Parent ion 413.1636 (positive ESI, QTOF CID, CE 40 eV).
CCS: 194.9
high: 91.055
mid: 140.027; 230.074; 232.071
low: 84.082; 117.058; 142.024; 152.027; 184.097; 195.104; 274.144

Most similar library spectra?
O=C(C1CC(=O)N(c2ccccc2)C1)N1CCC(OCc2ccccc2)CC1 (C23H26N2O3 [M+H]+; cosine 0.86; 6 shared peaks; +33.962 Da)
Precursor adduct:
[M+H]+
Mass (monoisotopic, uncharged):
412.1554
What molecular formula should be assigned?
C23H25ClN2O3
Can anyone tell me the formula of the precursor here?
C23H26ClN2O3+
Write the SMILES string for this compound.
O=C(C1CC(=O)N(c2cccc(Cl)c2)C1)N1CCC(OCc2ccccc2)CC1
